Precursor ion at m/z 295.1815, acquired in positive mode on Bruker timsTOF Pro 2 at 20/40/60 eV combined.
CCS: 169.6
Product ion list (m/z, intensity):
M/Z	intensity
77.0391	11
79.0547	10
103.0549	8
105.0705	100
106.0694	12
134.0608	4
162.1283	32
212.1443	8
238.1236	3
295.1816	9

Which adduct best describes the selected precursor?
[M+H]+
Suggest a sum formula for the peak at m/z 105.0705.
C8H9+
Seeing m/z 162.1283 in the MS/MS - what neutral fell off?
C8H7NO
What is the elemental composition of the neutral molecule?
C19H22N2O
What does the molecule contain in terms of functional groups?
amide, benzene ring
Give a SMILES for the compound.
c1ccc(CN(C(=O)c2[nH]ccc2C2CC2)C2CC2)c(C)c1
